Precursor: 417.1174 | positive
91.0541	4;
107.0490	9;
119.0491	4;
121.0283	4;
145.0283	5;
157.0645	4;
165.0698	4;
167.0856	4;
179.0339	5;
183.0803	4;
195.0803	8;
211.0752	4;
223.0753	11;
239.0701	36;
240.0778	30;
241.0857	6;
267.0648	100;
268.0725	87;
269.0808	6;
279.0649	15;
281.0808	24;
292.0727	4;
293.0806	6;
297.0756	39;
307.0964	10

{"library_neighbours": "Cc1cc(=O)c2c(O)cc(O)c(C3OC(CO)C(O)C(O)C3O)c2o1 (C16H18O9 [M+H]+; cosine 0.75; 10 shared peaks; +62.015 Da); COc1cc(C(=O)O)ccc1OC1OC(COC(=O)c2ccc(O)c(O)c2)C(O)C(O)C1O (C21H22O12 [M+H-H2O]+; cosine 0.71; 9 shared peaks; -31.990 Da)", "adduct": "[M+H]+", "formula": "C21H20O9", "fragments": "297.0756 C17H13O5+; 268.0725 C16H12O4+; 267.0648 C16H11O4+; 240.0778 C15H12O3+; 239.0701 C15H11O3+", "groups": "phenol, alcohol, benzene ring", "smiles": "O=c1c(-c2ccc(O)cc2)coc2c(C3OC(CO)C(O)C(O)C3O)c(O)ccc12", "name": "Puerarin", "main_genus": "Pueraria", "instrument": "Orbitrap ID-X", "collision_energy": "NCE 60%"}
